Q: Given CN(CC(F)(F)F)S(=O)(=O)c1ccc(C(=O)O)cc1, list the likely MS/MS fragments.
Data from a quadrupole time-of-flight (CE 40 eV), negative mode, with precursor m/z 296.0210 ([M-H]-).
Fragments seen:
139.994: 100 (C6H4O2S-) / 176.000: 86 (C3H5F3NO2S-) / 76.032: 37 (C6H4-) / 64.971: 24 (HO2S-) / 252.029: 4 (C9H9F3NO2S-) / 68.996: 4 (CF3-) / 63.962: 2 (O2S-)
CCS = 161.1
